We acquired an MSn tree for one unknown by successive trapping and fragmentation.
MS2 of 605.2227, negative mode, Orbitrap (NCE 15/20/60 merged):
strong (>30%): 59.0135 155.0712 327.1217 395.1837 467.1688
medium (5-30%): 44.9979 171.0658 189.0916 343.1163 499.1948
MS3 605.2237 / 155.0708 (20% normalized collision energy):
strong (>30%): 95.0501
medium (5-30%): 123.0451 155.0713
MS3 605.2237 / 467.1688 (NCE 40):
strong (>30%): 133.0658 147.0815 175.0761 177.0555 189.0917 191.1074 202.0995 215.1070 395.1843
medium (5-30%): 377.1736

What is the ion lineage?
C30H37O13-, minus C22H26O10 gives C8H11O3-
C30H37O13-, minus C4H10O5 gives C26H27O8-
{"adduct": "[M+HCOO]-", "formula": "C29H36O11", "smiles": "COC(=O)C(O)C1C(C)(C)C(OC(C)=O)C2(O)C(=O)C1(C)C1CCC3(C)C(c4ccoc4)OC(=O)CC3C13OC23"}
